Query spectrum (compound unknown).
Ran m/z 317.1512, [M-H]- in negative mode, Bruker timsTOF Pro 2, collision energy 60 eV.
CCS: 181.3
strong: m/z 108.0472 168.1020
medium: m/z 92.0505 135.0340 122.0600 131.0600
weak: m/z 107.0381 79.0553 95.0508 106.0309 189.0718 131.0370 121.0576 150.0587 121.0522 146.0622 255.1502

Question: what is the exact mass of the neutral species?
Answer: 318.1580
Question: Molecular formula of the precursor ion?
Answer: C17H21N2O4-
Question: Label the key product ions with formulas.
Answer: 135.0340 C7H5NO2-; 108.0472 C6H6NO-; 92.0505 C6H6N-
Question: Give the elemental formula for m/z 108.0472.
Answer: C6H6NO-
Question: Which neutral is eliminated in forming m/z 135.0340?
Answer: C10H16NO2
Question: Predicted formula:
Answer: C17H22N2O4
Question: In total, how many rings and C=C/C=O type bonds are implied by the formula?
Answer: 8
Question: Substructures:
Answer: carboxylic acid; amide; pyridine; pyrrolidine
Question: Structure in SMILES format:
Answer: Cc1ccn(CC(=O)N2C(C(=O)O)CC3CCCCC32)c(=O)c1
